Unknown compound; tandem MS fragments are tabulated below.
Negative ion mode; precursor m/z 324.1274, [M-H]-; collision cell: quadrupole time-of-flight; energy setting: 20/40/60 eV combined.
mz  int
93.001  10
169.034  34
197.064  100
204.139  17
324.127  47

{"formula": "C16H23NO4S", "smiles": "O1CCCC1CNC(=O)C(C)S(=O)(=O)c1ccc(C)c(C)c1"}
